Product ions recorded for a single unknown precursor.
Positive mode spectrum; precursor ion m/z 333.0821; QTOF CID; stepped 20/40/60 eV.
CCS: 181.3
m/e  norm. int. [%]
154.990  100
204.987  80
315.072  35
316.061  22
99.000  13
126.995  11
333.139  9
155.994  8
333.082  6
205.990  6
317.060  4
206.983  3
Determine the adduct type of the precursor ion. [M+H]+. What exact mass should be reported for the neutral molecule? 332.0739. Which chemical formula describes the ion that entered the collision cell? C14H16ClF2N2O3+. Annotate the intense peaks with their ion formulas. 315.072 C14H14ClF2N2O2+; 204.987 C8H4ClF2O2+; 154.990 C7H4ClO2+. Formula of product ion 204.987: C8H4ClF2O2+. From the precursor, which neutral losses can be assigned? H2O (water) to 315.072. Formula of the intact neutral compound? C14H15ClF2N2O3. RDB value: 7. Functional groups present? amide; lactam; benzene ring; aryl chloride. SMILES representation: O=C1CCC(NC(=O)c2ccc(OC(F)F)c(Cl)c2)CCN1. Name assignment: 3-chloro-4-(difluoromethoxy)-N-(7-oxoazepan-4-yl)benzamide.
